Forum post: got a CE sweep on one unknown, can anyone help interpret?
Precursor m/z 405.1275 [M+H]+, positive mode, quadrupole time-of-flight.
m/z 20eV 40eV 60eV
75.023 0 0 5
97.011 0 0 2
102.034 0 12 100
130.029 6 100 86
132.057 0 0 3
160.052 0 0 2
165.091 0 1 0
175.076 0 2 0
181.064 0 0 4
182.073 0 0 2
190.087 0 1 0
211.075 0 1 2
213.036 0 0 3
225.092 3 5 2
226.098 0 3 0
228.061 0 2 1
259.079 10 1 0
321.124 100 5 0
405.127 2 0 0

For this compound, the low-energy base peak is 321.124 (C19H17N2O3+) and the high-energy base peak is 102.034 (C7H4N+).
FORMULA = C23H20N2O3S
SMILES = COc1cc2c(cc1OC)C(c1cccs1)N(C(=O)c1ccc(C#N)cc1)CC2
